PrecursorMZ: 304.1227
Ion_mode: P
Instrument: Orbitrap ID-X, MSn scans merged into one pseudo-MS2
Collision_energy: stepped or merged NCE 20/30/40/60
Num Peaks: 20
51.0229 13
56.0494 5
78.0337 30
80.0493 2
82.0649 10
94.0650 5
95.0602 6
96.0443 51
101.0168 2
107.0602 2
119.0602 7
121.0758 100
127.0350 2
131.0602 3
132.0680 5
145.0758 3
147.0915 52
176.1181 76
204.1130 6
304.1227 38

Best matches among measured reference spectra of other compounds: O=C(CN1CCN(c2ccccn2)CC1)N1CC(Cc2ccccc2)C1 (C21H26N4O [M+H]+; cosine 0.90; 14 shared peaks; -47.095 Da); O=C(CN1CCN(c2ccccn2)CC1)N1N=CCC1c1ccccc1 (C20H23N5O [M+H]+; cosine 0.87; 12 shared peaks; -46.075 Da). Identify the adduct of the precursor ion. [M+H]+. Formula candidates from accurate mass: C14H17N5OS (+0.1 ppm), C9H21NO10 (-3.7 ppm), C12H24Cl2FNO2 (-4.6 ppm); 18 CHNOPSFCl formulas within 5 ppm. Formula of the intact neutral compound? C14H17N5OS. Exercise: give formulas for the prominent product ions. 176.1181 C10H14N3+; 147.0915 C9H11N2+; 121.0758 C7H9N2+; 119.0602 C7H7N2+; 96.0443 C5H6NO+; 82.0649 C5H8N+; 78.0337 C5H4N+; 51.0229 C4H3+. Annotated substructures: amide; tertiary amine; pyridine; piperazine; thiazole. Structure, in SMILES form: O=C(CN1CCN(c2ccccn2)CC1)Nc1nccs1.
